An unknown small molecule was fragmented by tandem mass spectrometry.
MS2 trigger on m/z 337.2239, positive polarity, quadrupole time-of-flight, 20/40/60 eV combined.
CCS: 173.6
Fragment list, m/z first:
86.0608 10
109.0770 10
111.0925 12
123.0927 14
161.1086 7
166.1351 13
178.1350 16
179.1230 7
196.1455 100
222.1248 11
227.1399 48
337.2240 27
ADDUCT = [M+H]+
FORMULA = C17H28N4O3
SMILES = Cc1nn(C)c(C)c1C1OCCC1NC(=O)NC(C)C1CCOC1
